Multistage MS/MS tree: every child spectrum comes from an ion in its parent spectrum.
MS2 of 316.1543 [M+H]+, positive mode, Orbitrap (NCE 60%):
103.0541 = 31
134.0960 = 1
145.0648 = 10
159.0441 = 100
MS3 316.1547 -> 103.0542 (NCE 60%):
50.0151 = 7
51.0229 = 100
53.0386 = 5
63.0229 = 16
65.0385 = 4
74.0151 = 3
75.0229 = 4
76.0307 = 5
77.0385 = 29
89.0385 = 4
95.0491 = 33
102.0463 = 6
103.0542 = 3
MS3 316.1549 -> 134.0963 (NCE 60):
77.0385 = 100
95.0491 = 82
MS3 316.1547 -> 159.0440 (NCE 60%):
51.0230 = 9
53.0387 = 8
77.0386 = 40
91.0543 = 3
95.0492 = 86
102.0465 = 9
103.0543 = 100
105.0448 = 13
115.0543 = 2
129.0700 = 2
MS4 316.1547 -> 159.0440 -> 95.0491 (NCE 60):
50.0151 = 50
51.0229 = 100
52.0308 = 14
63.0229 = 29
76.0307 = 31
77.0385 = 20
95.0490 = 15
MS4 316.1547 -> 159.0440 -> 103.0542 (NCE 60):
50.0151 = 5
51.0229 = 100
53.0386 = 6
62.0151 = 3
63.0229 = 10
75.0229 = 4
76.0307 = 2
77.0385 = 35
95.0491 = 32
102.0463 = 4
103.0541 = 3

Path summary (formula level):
C18H22NO4+ -(C10H15NO4)-> C8H7+
C18H22NO4+ -(C9H10O4)-> C9H12N+
C18H22NO4+ -(C8H15NO2)-> C10H7O2+ -(C4O)-> C6H7O+
C18H22NO4+ -(C8H15NO2)-> C10H7O2+ -(C2O2)-> C8H7+
1. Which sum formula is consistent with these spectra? C18H21NO4
2. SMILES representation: Cc1cccc2oc(C(=O)N3CC(C)(C)OC4COCC43)cc12
